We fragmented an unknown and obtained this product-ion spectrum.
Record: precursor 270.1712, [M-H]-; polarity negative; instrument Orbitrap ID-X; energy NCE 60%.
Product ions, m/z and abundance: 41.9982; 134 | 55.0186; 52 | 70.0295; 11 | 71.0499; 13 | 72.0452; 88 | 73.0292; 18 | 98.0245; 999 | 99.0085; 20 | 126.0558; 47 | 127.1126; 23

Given [M-H]-, one obtains M = 270.1712 + 1.0073 = 271.1785 Da.
Within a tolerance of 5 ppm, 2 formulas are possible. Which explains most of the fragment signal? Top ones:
C14H25NO4 +0.4 ppm, 100%
C15H21N5 -4.5 ppm, 0%
Annotation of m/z 98.0245 as C4H4NO2- requires C14H25NO4; C15H21N5 cannot supply it.
Top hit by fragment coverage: C14H25NO4 [+0.4 ppm, RDBE 3]
Fragments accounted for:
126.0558 C6H8NO2-, loss of C8H16O2
98.0245 C4H4NO2-, loss of C10H20O2
72.0452 C3H6NO-, loss of C11H18O3
55.0186 C3H3O-, loss of C11H21NO3
41.9982 CNO-, loss of C13H24O3; cyanate
This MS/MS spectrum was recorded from CCCCCCCC(=O)C(C)NC(=O)CCC(=O)O, which has the formula C14H25NO4.
Which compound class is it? Fatty Acyls / Fatty amides
